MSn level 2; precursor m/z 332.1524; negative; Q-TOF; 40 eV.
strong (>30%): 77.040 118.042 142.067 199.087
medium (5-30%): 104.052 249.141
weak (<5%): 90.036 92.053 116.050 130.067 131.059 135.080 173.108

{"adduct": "[M-H]-", "formula": "C19H19N5O", "name": "2-(1H-1,2,3-benzotriazol-1-yl)-N-[3-(1H-indol-3-yl)propyl]acetamide", "smiles": "c1ccc2nnn(CC(=O)NCCCc3c[nH]c4ccccc34)c2c1"}
